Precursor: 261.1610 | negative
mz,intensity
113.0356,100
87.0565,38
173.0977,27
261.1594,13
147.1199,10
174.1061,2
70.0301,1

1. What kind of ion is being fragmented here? [M-H]-
2. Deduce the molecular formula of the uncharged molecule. C15H22N2O2
3. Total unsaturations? 6
4. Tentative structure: CCCCc1ccc(CC(=O)NC(C)C(N)=O)cc1
5. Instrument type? Bruker timsTOF Pro 2
6. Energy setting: 20 eV
7. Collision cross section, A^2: 173.6
